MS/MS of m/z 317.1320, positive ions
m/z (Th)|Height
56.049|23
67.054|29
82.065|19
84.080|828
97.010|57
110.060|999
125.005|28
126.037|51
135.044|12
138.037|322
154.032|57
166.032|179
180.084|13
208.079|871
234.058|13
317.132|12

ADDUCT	[M+H]+
NEUTRAL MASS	316.1245
FORMULA	C17H20N2O2S
DIAGNOSTIC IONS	84.080 = tetrahydropyridinium (piperidine type)
SMILES	C1CN(C(=O)Cc2cccs2)CCC1Oc1cccc(C)n1
INSTRUMENT	Orbitrap ID-X
COLLISION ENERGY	NCE 30%
